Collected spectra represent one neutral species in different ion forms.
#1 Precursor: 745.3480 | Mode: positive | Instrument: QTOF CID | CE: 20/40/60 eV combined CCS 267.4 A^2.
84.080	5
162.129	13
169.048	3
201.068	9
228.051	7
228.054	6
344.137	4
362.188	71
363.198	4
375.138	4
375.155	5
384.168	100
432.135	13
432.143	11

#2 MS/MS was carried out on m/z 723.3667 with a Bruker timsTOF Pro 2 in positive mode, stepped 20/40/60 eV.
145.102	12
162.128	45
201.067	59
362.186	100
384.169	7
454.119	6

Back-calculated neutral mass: 361.1794 from 745.3480 as [2M+Na]+; 361.1797 from 723.3667 as [2M+H]+.
Question: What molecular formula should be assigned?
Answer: C22H23N3O2
Question: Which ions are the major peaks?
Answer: from the [2M+Na]+ precursor, 384.168 C22H23N3NaO2+; 344.137 C19H19N3NaO2+; 162.129 C11H16N+; 84.080 C5H10N+
Question: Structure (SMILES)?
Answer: Cc1ccc(C2CCCN2C(=O)CCc2nc3ccccc3c(=O)[nH]2)cc1
